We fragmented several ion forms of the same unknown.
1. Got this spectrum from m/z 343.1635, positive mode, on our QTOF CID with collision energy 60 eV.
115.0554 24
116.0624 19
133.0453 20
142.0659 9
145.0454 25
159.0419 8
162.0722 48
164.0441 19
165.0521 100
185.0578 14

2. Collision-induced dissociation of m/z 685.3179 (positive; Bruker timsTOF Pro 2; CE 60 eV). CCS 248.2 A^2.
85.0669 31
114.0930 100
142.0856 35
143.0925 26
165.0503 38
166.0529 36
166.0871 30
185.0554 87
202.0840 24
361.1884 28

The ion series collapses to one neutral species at 342.1562 from 343.1635 as [M+H]+; 342.1553 from 685.3179 as [2M+H]+.
Question: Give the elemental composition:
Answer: C17H21F3N2O2
Question: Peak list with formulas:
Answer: from the [2M+H]+ precursor, 202.0840 C10H11F3N+; 165.0503 C10H7F2+; 142.0856 C7H12NO2+; 114.0930 C6H12NO+
Question: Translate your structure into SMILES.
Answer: CCC(C)C(=O)NCC(=O)NC1CC1c1ccccc1C(F)(F)F
